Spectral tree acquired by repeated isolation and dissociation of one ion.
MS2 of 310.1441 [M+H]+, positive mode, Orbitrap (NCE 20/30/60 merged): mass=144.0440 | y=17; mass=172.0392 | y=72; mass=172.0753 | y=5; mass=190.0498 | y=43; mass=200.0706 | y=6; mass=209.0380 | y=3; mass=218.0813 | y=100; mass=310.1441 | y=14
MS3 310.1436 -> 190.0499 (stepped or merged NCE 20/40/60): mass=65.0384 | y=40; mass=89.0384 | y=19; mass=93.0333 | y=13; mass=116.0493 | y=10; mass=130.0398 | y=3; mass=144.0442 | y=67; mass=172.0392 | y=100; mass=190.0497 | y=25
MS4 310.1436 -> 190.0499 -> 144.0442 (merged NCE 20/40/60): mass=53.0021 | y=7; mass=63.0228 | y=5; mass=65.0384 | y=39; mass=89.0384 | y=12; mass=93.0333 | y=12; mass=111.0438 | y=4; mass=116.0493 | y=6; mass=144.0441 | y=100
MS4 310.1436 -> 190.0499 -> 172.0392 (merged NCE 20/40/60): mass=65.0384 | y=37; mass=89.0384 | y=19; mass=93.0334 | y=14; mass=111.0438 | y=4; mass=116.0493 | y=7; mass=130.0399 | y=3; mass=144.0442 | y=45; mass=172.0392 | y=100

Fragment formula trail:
C19H20NO3+ -(C9H12)-> C10H8NO3+ -(CH2O2)-> C9H6NO+
C19H20NO3+ -(C9H12)-> C10H8NO3+ -(H2O)-> C10H6NO2+
Formula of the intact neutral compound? C19H19NO3
Report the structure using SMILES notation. CCOc1ccccc1N1C(=O)C2C3C=CC(C4CC34)C2C1=O
